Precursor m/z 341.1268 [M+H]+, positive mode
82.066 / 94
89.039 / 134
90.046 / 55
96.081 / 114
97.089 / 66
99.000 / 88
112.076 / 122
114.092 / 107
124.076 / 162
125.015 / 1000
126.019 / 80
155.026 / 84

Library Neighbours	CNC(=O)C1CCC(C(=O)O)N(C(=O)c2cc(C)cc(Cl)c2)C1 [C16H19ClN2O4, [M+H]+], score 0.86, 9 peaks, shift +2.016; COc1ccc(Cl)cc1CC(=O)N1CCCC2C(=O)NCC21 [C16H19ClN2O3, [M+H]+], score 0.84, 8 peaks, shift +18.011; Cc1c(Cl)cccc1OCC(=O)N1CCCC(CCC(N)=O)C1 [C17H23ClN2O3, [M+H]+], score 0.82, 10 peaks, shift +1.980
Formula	C16H21ClN2O4
Diagnostic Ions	125.015 = chlorobenzyl
Groups	amide, methoxy, benzene ring, pyrrolidine, aryl chloride
Smiles	COCC1(C(N)=O)CCCN1C(=O)COc1ccc(Cl)cc1C
Instrument	Bruker timsTOF Pro 2
Collision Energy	60 eV
Ccs	247.3
